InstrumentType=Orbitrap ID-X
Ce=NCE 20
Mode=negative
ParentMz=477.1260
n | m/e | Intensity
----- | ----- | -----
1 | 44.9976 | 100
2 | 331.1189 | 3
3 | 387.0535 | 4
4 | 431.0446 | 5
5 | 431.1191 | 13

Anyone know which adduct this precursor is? [M+HCOO]-. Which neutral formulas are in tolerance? C22H25ClN2O3S (+0.8 ppm), C14H20F4N4O7 (+2.3 ppm), C19H32Cl2F2S2 (-2.9 ppm), C20H21F5N2OS (-3.9 ppm); 124 CHNOPSFCl formulas within 5 ppm. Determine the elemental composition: C22H25ClN2O3S. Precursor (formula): C23H26ClN2O5S-. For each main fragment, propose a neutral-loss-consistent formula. 431.1191 C22H24ClN2O3S-. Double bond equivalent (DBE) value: 11. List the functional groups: amide, aniline nitrogen, sulfonamide, benzene ring, aryl chloride. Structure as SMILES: c1cc(C(=O)NC2CC3CCC2C3)ccc1N(Cc1ccccc1Cl)S(C)(=O)=O. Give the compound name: N-bicyclo[2.2.1]hept-2-yl-4-[(2-chlorobenzyl)(methylsulfonyl)amino]benzamide.
